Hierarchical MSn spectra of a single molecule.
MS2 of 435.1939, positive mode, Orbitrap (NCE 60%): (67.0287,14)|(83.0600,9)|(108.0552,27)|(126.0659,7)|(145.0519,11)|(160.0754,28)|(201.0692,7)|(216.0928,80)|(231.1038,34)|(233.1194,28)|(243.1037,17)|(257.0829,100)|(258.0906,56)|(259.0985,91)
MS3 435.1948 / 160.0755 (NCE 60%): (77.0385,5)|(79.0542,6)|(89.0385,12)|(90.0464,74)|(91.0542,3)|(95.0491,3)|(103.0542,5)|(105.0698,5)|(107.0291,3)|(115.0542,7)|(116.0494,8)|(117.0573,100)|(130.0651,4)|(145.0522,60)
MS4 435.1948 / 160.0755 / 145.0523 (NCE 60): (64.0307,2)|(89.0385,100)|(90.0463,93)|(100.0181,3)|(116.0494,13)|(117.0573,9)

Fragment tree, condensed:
C23H24FN6O2+, minus C13H14FN5O gives C10H10NO+, minus CH3 gives C9H7NO+
adduct	[M+H]+
formula	C23H23FN6O2
class	Organoheterocyclic compounds > Azoles > Triazoles
smiles	CCc1ccc(NC(=O)Cn2nc3cc(C)nc(Nc4ccc(F)c(C)c4)n3c2=O)cc1
